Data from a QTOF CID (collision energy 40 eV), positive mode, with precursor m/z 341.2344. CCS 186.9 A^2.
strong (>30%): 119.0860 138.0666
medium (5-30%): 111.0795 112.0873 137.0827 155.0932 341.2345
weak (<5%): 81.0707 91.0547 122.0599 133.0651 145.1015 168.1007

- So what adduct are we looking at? [M+H]+
- Chemical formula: C20H28N4O
- Structure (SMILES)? Cc1ccc(C2(CNC(=O)c3c(C)nn(C)c3N)CCCC2)c(C)c1
